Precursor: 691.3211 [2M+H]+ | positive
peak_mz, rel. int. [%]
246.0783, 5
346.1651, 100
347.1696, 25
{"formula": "C19H23NO5", "groups": "amide, benzene ring, morpholine", "smiles": "CC(C)CC1COCCN1C(=O)COc1ccc2ccc(=O)oc2c1", "instrument": "Bruker timsTOF Pro 2", "collision_energy": "40 eV", "ccs": "245.3"}
